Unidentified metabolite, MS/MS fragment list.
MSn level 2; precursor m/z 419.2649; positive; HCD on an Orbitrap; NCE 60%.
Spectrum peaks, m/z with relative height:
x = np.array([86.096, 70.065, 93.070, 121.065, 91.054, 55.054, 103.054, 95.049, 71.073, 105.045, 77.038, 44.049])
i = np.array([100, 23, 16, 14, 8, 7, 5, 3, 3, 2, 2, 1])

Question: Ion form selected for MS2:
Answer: [M+H]+
Question: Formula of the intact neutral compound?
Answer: C22H34N4O4
Question: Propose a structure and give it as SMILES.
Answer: CC=CC=CC=CC(=O)N(C)C(C(=O)NC(C)C(=O)N1CCCC1C(N)=O)C(C)C
